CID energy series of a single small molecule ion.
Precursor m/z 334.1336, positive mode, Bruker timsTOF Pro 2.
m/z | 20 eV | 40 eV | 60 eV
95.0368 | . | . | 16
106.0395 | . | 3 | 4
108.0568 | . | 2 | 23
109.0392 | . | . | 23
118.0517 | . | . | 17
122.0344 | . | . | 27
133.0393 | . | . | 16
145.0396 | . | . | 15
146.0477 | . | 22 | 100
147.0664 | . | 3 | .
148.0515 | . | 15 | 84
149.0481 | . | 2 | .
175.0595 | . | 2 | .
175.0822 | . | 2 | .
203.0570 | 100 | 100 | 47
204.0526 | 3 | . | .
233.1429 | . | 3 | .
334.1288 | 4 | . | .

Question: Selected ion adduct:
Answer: [M+H]+
Question: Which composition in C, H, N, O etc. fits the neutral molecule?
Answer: C15H19N5O2S
Question: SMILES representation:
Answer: Cc1c(C(=O)NC2CCSC(C)C2)cnn1-c1ccc(=O)[nH]n1
